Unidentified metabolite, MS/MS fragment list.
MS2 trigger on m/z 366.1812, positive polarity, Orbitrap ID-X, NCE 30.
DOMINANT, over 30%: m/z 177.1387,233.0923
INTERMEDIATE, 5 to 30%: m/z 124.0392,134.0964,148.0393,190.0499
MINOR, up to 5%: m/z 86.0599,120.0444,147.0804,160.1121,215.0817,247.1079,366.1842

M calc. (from [M+H]+): 366.1812 - 1.0073 = 365.1739 Da
Within 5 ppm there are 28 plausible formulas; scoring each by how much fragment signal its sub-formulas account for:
C21H23N3O3 0.0 ppm, 100%
C13H25ClFN7O2 -0.8 ppm, 93%
C14H29ClN5O2P -2.2 ppm, 92%
C18H24FN3O4 -3.2 ppm, 100%
Equal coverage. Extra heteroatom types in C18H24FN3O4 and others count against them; C21H23N3O3 stands (0.0 ppm, RDBE 12).
How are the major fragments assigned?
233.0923 C12H13N2O3+, loss of C9H11N
190.0499 C10H8NO3+, loss of C11H16N2
177.1387 C11H17N2+, loss of C10H7NO3
148.0393 C8H6NO2+, loss of C13H18N2O
134.0964 C9H12N+, loss of C12H12N2O3
124.0392 C6H6NO2+, loss of C15H18N2O
120.0444 C7H6NO+, loss of C14H18N2O2
Substructures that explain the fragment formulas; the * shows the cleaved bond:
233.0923 *CCN(*)C(=O)CC1Oc2ccccc2NC1=O
190.0499 *C(=O)CC1Oc2ccccc2NC1=O
177.1387 *N1CCN(C)CC1c1ccccc1
148.0393 *C1Oc2ccccc2NC1=O
These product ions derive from CN1CCN(C(=O)CC2Oc3ccccc3NC2=O)C(c2ccccc2)C1, molecular formula C21H23N3O3.
